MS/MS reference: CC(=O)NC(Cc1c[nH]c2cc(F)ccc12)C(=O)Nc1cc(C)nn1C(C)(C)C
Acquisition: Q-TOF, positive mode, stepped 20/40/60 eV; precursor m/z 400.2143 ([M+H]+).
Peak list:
large (above 30% of base peak): 98.0718,177.0831
medium (5-30%): 344.1523,150.0719,219.0937,326.1419,179.0935,148.0565,160.0564,205.0779
small (below 5%): 188.0513,247.0886,187.0675,178.0812,81.0457,122.0721
